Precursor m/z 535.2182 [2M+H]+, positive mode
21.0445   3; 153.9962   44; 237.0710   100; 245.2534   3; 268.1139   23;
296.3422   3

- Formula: C12H17N3O2S
- Major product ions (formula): 153.9962 C6H4NO2S+
- Deduced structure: CNC1CCCN(C(=O)c2ccc(C(N)=O)s2)C1
- MS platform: Bruker timsTOF Pro 2
- Which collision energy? 60 eV
- CCS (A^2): 214.2
